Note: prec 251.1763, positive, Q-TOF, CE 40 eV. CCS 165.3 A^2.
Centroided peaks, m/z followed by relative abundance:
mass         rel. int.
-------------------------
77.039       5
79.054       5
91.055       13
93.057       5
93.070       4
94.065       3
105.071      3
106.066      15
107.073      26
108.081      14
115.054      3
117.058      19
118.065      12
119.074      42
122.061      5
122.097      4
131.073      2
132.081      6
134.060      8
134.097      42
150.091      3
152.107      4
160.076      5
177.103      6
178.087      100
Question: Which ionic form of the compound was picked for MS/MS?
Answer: [M+H]+
Question: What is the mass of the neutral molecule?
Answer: 250.1681
Question: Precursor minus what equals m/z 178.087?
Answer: C4H11N
Question: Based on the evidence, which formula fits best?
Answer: C14H22N2O2
Question: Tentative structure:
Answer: CCC(C)NC(=O)c1ccc(NCCO)c(C)c1
